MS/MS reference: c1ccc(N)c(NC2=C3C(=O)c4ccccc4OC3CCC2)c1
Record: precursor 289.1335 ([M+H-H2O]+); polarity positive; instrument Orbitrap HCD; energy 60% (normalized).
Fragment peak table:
Ion m/z = 261.1023; 195.0917; 211.0867; 289.1338; 132.0681; 261.1375; 168.0809; 119.0603; 222.0915; 272.1071; 181.0648; 92.0494; 274.1105; 287.1180; 273.1028; 232.0997; 233.1076; 79.0541; 95.0491; 182.0838
Rel. Int. = 100; 26; 23; 21; 18; 13; 11; 10; 10; 10; 10; 10; 9; 7; 7; 7; 7; 7; 7; 7
ann = C17H13N2O+; C13H11N2+; C13H11N2O+; C19H17N2O+; C8H8N2+; C18H17N2+; C12H10N+; -; C15H12NO+; C19H14NO+; C13H9O+; C6H6N+; C18H14N2O+; -; C18H13N2O+; C16H12N2+; C16H13N2+; C6H7+; C6H7O+; C12H10N2+
